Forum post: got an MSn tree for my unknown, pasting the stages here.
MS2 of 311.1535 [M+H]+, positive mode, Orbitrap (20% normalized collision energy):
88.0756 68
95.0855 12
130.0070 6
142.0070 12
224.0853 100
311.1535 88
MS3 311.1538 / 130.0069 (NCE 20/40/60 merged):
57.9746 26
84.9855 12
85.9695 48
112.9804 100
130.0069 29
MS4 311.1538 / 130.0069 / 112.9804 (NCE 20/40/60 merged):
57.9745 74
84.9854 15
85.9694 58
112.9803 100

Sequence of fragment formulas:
C14H23N4O2S+, minus C11H19NO gives C3H4N3OS+, minus H3N gives C3HN2OS+
Deduce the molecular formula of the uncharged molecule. C14H22N4O2S
Top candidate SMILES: O=C(NCC1(N2CCOCC2)CCCCC1)c1cnsn1
